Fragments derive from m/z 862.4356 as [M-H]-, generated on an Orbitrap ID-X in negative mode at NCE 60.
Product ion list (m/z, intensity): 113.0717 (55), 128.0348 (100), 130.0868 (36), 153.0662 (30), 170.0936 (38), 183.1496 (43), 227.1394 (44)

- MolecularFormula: C44H61N7O11
- What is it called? H-Tyr-Pro-Phe-Val-Glu-Pro-Ile-OH
- Identify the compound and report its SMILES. CCC(C)C(NC(=O)C1CCCN1C(=O)C(CCC(=O)O)NC(=O)C(NC(=O)C(Cc1ccccc1)NC(=O)C1CCCN1C(=O)C(N)Cc1ccc(O)cc1)C(C)C)C(=O)O
